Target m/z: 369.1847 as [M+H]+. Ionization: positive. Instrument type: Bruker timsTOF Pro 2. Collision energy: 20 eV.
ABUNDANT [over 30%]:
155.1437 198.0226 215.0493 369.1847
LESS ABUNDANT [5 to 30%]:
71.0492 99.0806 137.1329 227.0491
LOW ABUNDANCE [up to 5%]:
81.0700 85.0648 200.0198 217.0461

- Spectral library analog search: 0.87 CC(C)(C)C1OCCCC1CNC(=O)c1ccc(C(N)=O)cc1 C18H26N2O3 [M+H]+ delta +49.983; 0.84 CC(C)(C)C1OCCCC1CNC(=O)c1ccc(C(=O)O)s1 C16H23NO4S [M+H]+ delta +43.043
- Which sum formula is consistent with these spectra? C18H28N2O4S
- Structural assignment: Cc1ccc(C(=O)NCC2CCCOC2C(C)(C)C)cc1S(N)(=O)=O
